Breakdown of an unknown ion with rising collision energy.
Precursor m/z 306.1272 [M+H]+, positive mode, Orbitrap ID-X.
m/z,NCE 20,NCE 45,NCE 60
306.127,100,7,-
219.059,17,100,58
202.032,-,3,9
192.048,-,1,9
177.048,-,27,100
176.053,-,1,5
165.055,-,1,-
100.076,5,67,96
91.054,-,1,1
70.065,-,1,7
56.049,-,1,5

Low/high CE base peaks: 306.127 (C15H20N3O2S+) / 177.048 (C9H9N2S+).
1. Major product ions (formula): 219.059 C11H11N2OS+; 177.048 C9H9N2S+; 100.076 C5H10NO+
2. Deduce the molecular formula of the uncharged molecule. C15H19N3O2S
3. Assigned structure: O=c1[nH]c(CN2CCOCC2)nc2sc3c(c12)CCCC3
